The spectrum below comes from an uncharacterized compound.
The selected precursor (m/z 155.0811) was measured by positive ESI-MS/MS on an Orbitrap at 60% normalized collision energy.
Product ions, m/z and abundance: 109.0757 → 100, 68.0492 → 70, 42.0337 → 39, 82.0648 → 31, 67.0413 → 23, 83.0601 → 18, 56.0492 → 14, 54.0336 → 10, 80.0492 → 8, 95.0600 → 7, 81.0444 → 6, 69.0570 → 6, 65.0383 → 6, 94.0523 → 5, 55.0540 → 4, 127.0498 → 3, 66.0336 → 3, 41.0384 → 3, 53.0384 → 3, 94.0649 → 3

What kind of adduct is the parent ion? [M+H]+. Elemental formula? C7H10N2O2. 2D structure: CC(C(=O)O)c1cnn(C)c1.
